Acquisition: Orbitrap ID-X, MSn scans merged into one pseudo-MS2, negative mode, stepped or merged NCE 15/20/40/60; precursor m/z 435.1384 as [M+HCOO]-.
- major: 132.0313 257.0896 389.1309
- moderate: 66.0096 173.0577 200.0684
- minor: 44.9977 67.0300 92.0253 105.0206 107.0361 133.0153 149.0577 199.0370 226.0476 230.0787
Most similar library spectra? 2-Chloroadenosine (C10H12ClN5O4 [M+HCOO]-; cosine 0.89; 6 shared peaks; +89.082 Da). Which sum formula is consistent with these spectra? C15H18N8O5. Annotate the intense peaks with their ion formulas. 389.1309 C15H17N8O5-, 200.0684 C8H6N7-, 132.0313 C5H2N5-, 67.0300 C3H3N2-. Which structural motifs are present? amide; alcohol; imidazole; pyrazole; pyrimidine. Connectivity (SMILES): CNC(=O)c1cnn(-c2nc(N)c3ncn(C4OC(CO)C(O)C4O)c3n2)c1. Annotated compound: Regadenoson.
